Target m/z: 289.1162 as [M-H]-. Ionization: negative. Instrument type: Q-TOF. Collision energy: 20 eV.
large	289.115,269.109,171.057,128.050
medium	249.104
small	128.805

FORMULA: C16H16F2N2O
GROUPS: amide; benzene ring; pyridine
SMILES: O=C(NCCC1CC(F)(F)C1)c1ccnc2ccccc12
